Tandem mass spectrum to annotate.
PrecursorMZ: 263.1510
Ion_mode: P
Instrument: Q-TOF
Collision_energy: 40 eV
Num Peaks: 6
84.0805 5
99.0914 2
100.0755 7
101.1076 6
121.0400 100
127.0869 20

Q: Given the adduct [M+H]+, what is the neutral mass? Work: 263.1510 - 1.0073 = 262.1437 Da.
At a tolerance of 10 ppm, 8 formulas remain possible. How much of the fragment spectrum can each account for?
C10H19FN4O3 -1.5 ppm, 29%
C13H18N4O2 +2.9 ppm, 100%
C11H23N2O3P -3.5 ppm, 29%
C8H19ClN8 +6.1 ppm, 100%
Candidates C13H18N4O2 and C8H19ClN8 share identical fragment coverage; final call C13H18N4O2 (+2.9 ppm, RDBE 7).
Going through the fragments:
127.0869 C6H11N2O+, loss of C7H8N2O
121.0400 C6H5N2O+, loss of C7H14N2O
101.1076 C5H13N2+, loss of C8H6N2O2
100.0755 C5H10NO+, loss of C8H9N3O
84.0805 C5H10N+, loss of C8H9N3O2
Note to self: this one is CC(=O)N1CCCN(C(=O)Nc2cccnc2)CC1, C13H18N4O2.
